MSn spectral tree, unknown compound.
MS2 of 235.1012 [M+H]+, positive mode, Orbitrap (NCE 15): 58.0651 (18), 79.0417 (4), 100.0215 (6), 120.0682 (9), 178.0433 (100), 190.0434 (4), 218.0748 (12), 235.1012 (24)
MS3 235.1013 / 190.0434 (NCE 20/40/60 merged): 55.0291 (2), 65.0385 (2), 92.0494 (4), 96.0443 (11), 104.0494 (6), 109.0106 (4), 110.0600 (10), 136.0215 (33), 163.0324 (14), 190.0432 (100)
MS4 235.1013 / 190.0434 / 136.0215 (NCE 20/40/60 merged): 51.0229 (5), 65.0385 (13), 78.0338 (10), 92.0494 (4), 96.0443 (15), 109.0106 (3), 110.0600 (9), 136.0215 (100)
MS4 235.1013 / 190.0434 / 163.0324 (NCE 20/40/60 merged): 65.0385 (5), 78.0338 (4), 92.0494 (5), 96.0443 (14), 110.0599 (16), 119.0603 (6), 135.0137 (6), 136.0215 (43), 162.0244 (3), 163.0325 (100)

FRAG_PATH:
C11H15N4S+, minus C2H7N gives C9H8N3S+, minus C2H2N2 gives C7H6NS+
C11H15N4S+, minus C2H7N gives C9H8N3S+, minus CHN gives C8H7N2S+
Empirical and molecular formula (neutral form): C11H14N4S. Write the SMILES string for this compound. CC(=NNC(=S)N1CCC1)c1ccccn1.
